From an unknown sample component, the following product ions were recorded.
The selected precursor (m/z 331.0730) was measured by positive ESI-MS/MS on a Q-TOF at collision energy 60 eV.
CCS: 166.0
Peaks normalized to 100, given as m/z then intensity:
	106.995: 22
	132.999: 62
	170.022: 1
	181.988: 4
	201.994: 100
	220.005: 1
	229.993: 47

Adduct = [M+H]+
Formula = C14H13F3N2O2S
Smiles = CC1(O)CCN(C(=O)c2cccc3sc(C(F)(F)F)nc23)C1
